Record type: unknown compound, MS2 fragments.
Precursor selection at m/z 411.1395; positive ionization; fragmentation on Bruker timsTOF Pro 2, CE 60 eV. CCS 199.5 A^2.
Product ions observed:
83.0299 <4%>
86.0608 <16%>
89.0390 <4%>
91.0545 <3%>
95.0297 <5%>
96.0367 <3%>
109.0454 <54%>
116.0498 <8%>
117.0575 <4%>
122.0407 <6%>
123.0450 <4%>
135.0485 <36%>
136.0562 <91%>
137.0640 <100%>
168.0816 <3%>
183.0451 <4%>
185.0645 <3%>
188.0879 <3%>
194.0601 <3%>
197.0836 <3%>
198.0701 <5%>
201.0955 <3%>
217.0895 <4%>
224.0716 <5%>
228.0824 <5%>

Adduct [M+H]+ -> M = 411.1395 - 1.0073 = 410.1322 Da
Formula: C19H23FN2O5S, +2.6 ppm, RDBE 9 (one of 195 candidates at 10 ppm).
Peak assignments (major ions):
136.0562 C8H7FN+, loss of C11H17NO5S
122.0407 C7H5FN+, loss of C12H19NO5S
116.0498 C8H6N+, loss of C11H18FNO5S
109.0454 C7H6F+, loss of C12H18N2O5S; fluorobenzyl
86.0608 C4H8NO+, loss of C15H16FNO4S
Portions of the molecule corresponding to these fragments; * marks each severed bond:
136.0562 *CCNc1ccc(F)c(*)c1
122.0407 *CNc1ccc(F)c(*)c1
86.0608 *N1CCOCC1
Result: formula C19H23FN2O5S, SMILES COc1ccc(OCCNc2ccc(F)c(S(=O)(=O)N3CCOCC3)c2)cc1
